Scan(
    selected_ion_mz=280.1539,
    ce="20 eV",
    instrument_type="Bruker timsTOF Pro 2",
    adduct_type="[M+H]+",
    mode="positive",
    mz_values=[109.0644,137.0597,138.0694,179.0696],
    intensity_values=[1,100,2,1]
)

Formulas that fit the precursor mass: C15H21NO4 (-1.6 ppm), C9H22N5O3P (+2.1 ppm), C16H22FNS (+3.3 ppm), C11H17N7O2 (+8.1 ppm), C11H25N3OS2 (+9.7 ppm); 14 CHNOPSFCl formulas within 10 ppm
What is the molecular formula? C15H21NO4
Can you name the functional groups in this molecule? amide, phenol, methoxy, benzene ring
Can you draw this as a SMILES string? c1(O)ccc(CNC(=O)COC2CCCC2)cc1OC
